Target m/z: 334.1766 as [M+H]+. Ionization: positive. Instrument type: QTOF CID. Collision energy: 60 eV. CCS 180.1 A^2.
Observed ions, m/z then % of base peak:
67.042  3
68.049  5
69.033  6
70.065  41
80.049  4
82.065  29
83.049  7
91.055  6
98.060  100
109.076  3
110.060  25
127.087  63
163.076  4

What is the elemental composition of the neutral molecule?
C17H23N3O4
In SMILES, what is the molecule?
NC(=O)C1CCN(CC(=O)NCCc2ccc3c(c2)OCCO3)C1
